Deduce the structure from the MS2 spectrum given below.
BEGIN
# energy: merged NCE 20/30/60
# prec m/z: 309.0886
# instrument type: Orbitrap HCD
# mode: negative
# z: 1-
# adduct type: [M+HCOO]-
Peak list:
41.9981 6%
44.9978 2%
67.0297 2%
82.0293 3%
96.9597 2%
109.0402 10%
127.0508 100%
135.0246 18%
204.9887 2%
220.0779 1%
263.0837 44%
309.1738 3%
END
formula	C13H13FN2O3
smiles	O=C1CCC(NC(=O)Cc2ccc(F)cc2)C(=O)N1
